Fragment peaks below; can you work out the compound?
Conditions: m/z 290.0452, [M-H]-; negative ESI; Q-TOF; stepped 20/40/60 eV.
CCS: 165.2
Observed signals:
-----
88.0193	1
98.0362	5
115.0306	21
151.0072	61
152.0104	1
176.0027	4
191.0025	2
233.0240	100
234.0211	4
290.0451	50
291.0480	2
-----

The [M-H]- assignment implies a neutral mass of 290.0452 + 1.0073 = 291.0525 Da.
Mass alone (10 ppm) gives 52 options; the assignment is C12H10ClN5O2, error +0.6 ppm, RDBE 10.
Fragment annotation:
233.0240 C10H6ClN4O-, loss of C2H3NO
151.0072 C7H4ClN2-, loss of C5H5N3O2
115.0306 C7H3N2-, loss of C5H6ClN3O2
98.0362 C3H4N3O-, loss of C9H5ClN2O
These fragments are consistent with N-(3-chloro-4-cyanophenyl)-2-(1-methyl-5-oxo-4,5-dihydro-1H-1,2,4-triazol-4-yl)acetamide, C12H10ClN5O2 (Cn1ncn(CC(=O)Nc2ccc(C#N)c(Cl)c2)c1=O).
